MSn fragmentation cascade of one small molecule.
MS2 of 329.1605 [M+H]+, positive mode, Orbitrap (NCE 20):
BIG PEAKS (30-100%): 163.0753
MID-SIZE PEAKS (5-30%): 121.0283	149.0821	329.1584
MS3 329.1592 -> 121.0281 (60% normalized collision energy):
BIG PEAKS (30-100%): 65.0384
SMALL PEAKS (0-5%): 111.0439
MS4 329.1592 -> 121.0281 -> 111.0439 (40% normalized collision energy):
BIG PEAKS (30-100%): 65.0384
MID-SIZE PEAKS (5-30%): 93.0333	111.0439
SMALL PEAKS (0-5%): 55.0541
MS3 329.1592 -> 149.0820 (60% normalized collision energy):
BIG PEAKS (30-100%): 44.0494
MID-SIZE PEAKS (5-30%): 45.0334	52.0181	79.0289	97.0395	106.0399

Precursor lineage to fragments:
C17H21N4O3+ -(C10H16N4O)-> C7H5O2+
C17H21N4O3+ -(C10H12O3)-> C7H9N4+
- Molecular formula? C17H20N4O3
- Give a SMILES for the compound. CC(C)Oc1ccc(C(=O)NCCNC(=O)c2cnccn2)cc1
